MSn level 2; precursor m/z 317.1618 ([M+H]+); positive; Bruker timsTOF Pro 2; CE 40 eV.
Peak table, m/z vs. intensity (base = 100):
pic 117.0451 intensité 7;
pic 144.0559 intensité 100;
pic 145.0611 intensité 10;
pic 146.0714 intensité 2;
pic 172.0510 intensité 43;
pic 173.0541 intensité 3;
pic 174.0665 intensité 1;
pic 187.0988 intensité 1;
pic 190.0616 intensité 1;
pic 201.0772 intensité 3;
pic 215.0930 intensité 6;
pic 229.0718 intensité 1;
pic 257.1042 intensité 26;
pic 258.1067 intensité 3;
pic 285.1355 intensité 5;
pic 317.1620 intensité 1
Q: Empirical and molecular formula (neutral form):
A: C16H20N4O3
Q: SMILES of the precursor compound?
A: COCCC1COCCN1C(=O)c1ccnc(-c2ncc[nH]2)c1
